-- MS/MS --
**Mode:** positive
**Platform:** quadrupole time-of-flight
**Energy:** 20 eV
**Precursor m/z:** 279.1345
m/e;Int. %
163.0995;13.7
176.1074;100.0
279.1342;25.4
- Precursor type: [M+H]+
- Assigned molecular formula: C14H18N2O4
- Determine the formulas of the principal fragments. 176.1074 C11H14NO+; 163.0995 C10H13NO+
- Report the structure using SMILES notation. COc1cccc2c1N(CC(=O)NCC(=O)O)CCC2
